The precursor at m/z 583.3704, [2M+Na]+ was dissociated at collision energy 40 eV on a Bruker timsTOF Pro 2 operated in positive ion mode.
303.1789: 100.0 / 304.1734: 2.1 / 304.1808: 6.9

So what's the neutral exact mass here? 280.1899
Which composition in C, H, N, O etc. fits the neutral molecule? C14H24N4O2
Unsaturation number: 5
